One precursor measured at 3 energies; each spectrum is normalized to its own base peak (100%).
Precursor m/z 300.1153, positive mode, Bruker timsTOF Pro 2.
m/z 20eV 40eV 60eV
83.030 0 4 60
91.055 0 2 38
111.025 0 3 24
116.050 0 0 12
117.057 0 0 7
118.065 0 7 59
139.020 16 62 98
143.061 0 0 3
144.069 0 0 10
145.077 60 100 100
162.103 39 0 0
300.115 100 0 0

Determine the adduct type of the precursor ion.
[M+H]+
Fragmentation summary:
139.020 C7H4FO2+, 111.025 C6H4FO+, 83.030 C5H4F+
Which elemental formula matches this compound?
C16H14FN3O2
Assigned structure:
Cc1cccc2[nH]c(CNC(=O)c3ccc(O)cc3F)nc12
Proposed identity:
2-fluoro-4-hydroxy-N-[(4-methyl-1H-1,3-benzodiazol-2-yl)methyl]benzamide
